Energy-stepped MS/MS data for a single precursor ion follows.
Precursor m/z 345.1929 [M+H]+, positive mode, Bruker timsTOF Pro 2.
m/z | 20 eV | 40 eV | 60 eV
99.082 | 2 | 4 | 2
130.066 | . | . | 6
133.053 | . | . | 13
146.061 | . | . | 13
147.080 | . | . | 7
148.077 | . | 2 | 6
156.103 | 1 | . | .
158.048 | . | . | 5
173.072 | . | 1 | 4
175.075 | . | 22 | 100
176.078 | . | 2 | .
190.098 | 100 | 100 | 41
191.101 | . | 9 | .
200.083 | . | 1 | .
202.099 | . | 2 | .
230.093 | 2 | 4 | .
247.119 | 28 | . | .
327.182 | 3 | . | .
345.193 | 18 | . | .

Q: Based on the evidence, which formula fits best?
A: C18H24N4O3
Q: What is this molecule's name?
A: N-({[3-(2-methoxyphenyl)-1H-pyrazol-5-yl]carbamoyl}methyl)-3,3-dimethylbutanamide
Q: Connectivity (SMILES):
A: COc1ccccc1-c1cc(NC(=O)CNC(=O)CC(C)(C)C)[nH]n1
